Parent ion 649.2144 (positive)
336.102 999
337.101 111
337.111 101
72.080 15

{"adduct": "[2M+Na]+", "formula": "C15H17F2NO4", "smiles": "N1(C(=O)c2ccc(OCC(=O)O)cc2)CCC(C(F)F)CC1", "instrument": "Bruker timsTOF Pro 2", "collision_energy": "20 eV", "ccs": "253.8"}
